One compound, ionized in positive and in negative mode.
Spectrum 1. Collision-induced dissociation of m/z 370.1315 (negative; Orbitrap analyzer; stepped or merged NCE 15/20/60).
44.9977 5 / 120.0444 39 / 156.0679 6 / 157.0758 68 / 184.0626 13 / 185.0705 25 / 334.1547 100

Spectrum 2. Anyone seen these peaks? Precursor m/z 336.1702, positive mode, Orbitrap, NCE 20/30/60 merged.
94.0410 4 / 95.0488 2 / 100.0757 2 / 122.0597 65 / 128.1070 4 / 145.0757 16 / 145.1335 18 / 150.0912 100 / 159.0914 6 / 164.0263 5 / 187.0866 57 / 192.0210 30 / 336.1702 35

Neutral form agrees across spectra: 335.1621 from 370.1315 as [M+Cl]-; 335.1629 from 336.1702 as [M+H]+.
Question: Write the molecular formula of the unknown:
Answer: C20H21N3O2
Question: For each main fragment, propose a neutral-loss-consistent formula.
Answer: from the [M+Cl]- precursor, 334.1547 C20H20N3O2-, 185.0705 C11H9N2O-, 184.0626 C11H8N2O-, 157.0758 C10H9N2-, 120.0444 C7H6NO-
Question: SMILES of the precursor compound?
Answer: CCOc1ccc(N2CC(c3nc4ccc(C)cc4[nH]3)CC2=O)cc1
